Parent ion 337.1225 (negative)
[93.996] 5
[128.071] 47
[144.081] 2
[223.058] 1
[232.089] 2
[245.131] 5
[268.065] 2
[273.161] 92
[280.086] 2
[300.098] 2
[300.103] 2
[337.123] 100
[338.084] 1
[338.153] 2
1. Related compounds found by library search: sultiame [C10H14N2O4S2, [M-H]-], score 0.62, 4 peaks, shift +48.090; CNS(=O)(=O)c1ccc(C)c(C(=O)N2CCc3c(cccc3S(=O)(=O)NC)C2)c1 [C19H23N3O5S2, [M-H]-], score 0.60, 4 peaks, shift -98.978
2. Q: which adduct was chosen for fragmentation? [M-H]-
3. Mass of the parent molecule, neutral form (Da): 338.1300
4. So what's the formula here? C16H22N2O4S
5. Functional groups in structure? amide; sulfonamide; benzene ring
6. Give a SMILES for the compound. CNS(=O)(=O)c1cccc2c1CCN(C(=O)C1OCCC1C)C2
7. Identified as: N-methyl-2-[(2S,3R)-3-methyloxolane-2-carbonyl]-1,2,3,4-tetrahydroisoquinoline-5-sulfonamide
8. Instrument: Bruker timsTOF Pro 2
9. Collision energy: stepped 20/40/60 eV
10. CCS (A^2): 196.4
